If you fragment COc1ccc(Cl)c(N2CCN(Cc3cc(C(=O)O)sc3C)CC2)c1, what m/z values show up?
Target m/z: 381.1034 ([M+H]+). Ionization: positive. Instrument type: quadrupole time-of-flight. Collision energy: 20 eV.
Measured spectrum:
**major (30-100%)** 155.0166, 225.0795, 381.1042
**moderate (5-30%)** 227.0950
